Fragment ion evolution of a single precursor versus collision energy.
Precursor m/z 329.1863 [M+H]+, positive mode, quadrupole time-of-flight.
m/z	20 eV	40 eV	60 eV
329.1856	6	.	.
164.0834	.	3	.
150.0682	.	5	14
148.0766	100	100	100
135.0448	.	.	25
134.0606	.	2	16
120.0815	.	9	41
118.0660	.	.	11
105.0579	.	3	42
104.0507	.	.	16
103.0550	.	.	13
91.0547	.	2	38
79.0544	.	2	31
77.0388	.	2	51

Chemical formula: C19H24N2O3
What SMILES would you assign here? COc1ccc(OC)c(CCNC(=O)c2ccc(N(C)C)cc2)c1
